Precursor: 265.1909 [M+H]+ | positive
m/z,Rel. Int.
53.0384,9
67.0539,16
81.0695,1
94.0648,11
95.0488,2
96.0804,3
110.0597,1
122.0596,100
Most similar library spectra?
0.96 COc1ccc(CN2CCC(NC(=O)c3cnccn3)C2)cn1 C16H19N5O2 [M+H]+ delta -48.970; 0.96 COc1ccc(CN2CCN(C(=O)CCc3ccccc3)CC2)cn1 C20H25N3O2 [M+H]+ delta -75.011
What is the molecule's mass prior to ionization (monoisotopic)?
264.1838
Candidate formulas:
C15H24N2O2 (-0.6 ppm), C10H25ClN6 (+2.7 ppm), C8H24N8S (-3.2 ppm), C12H25FN2O3 (-4.9 ppm)
Top-ranked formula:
C15H24N2O2
Top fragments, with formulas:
122.0596 C7H8NO+; 94.0648 C6H8N+; 67.0539 C5H7+
How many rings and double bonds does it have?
5
Can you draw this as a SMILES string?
Cc1ccc(C(=O)NCC2(O)CCCCCC2)n1C
Instrument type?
Orbitrap ID-X
CE:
NCE 60%
